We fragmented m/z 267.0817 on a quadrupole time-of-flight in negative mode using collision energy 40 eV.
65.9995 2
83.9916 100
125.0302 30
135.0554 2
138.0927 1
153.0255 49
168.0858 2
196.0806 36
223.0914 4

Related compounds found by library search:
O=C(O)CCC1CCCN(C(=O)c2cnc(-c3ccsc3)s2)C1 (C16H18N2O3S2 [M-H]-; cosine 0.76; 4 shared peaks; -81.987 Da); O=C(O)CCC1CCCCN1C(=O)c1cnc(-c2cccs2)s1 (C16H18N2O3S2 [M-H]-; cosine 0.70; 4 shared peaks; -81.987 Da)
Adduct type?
[M-H]-
Monoisotopic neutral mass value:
268.0882
Suggest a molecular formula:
C12H16N2O3S
For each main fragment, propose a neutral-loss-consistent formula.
223.0914 C11H15N2OS-; 153.0255 C7H7NOS-; 83.9916 C3H2NS-
Canonical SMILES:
CCCC1(C(=O)O)CCCN1C(=O)c1cncs1
